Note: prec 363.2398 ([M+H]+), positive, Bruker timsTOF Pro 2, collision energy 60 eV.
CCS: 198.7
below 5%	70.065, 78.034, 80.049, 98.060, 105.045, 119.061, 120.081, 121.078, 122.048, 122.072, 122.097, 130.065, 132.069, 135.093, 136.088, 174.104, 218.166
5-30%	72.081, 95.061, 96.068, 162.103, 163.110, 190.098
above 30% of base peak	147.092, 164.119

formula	C19H30N4O3
smiles	CC(C)C(NC(=O)OC(C)(C)C)C(=O)Nc1ccc(N2CCCC2)cn1
name	tert-butyl N-(2-methyl-1-{[5-(pyrrolidin-1-yl)pyridin-2-yl]carbamoyl}propyl)carbamate
